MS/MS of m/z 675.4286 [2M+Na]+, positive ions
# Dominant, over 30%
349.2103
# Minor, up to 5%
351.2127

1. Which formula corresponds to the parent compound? C17H30N2O4
2. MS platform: Bruker timsTOF Pro 2
3. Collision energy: stepped 20/40/60 eV
4. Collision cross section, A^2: 250.5
